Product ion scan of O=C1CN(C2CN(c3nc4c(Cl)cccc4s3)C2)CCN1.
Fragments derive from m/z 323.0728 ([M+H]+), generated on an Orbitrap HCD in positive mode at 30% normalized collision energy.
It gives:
intermediate: 87.0916, 97.0759, 139.0865, 199.0089, 220.9934, 223.0093, 295.0782, 323.0726. dominant: 85.0759, 111.0916, 113.0708, 196.9934.
